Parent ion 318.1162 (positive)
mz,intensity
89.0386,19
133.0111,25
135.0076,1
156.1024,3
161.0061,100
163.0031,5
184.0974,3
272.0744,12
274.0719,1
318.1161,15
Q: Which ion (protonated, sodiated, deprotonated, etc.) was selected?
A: [M+H]+
Q: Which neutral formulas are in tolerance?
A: C17H19NO3S (+1.1 ppm), C17H17ClFN3 (-1.8 ppm), C10H22ClFN3O3P (+5.6 ppm), C13H19NO8 (-6.8 ppm), C9H24ClN5OS2 (-6.8 ppm); 48 CHNOPSFCl formulas within 10 ppm
Q: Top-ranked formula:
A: C17H19NO3S
Q: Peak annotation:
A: 272.0744 C15H14NO2S+; 161.0061 C9H5OS+; 133.0111 C8H5S+
Q: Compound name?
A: ethyl 1-(1-benzothiophene-2-carbonyl)piperidine-3-carboxylate
Q: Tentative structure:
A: CCOC(=O)C1CCCN(C(=O)c2cc3ccccc3s2)C1
Q: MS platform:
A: Bruker timsTOF Pro 2
Q: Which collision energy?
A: stepped 20/40/60 eV
Q: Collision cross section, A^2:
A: 172.8
